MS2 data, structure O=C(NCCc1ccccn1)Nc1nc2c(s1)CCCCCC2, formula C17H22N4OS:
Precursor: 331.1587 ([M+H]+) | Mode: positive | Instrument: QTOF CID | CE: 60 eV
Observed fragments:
<peaks>
77.0392   0.05 [C6H5+]
78.0346   0.08 [C5H4N+]
79.0549   0.13
85.9703   0.13
91.0549   0.10 [C7H7+]
94.0659   0.18 [C6H8N+]
105.0705   0.06
106.0656   0.75 [C7H8N+]
138.9966   0.34 [C5H3N2OS+]
153.0122   0.15 [C6H5N2OS+]
183.0951   0.10 [C9H15N2S+]
209.0746   1.00 [C10H13N2OS+]
</peaks>
CCS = 183.4
